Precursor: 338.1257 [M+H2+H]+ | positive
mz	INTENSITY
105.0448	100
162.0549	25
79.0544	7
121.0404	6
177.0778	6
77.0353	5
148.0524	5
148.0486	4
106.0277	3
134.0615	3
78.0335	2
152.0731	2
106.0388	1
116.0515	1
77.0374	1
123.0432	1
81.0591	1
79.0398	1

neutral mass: 335.1037
candidate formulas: C13H22Cl2F3NO (-0.8 ppm), C16H18ClN3O3 (-2.7 ppm), C14H17ClF3N3O (+4.6 ppm), C10H21F3N3O2PS (-4.9 ppm); 69 CHNOPSFCl formulas within 10 ppm
formula: C16H18ClN3O3
precursor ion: C16H21ClN3O3+
fragments: 162.0549 C9H8NO2+, 148.0486 C7H6N3O+, 121.0404 C6H5N2O+, 105.0448 C6H5N2+
smiles: Cc1nc(C2CCCN2Cc2cc(Cl)c3c(c2)OCCO3)no1
instrument: Bruker timsTOF Pro 2
collision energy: 60 eV
ccs: 193.8
